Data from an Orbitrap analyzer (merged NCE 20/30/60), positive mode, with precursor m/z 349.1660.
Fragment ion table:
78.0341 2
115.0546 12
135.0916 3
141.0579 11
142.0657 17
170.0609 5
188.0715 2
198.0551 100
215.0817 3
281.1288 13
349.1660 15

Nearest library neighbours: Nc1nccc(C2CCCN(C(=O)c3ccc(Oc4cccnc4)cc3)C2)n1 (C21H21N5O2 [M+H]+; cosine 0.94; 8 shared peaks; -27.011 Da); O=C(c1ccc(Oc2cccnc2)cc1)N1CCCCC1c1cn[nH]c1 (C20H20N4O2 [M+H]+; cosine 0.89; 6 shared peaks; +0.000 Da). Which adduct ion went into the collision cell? [M+H]+. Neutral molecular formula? C20H20N4O2. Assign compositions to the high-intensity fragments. 281.1288 C17H17N2O2+; 198.0551 C12H8NO2+; 170.0609 C11H8NO+; 142.0657 C10H8N+; 141.0579 C10H7N+; 135.0916 C8H11N2+. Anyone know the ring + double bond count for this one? 13. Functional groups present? amide; benzene ring; pyridine; pyrazole. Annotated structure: c1cc(C(=O)NC2CC(Cn3cccn3)C2)ccc1Oc1cccnc1.
